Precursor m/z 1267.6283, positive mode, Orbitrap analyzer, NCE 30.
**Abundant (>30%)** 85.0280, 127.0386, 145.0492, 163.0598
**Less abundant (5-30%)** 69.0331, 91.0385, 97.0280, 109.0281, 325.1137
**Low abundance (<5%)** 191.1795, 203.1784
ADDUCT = [M+H]+
NEUTRAL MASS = 1266.6245
FORMULA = C60H98O28
PRECURSOR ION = C60H99O28+
CLASS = Lipids and lipid-like molecules > Prenol lipids
NP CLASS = Terpenoids / Triterpenoids
NAME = Congmunoside X
SMILES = CC1(C)CCC2(C(=O)OC3OC(CO)C(O)C(O)C3O)CCC3(C)C(=CCC4C5(C)CCC(OC6OC(CO)C(O)C(OC7OC(CO)C(O)C(OC8OC(CO)C(O)C(O)C8O)C7O)C6OC6OC(CO)C(O)C(O)C6O)C(C)(C)C5CCC43C)C2C1
REPORTED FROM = Aralia elata
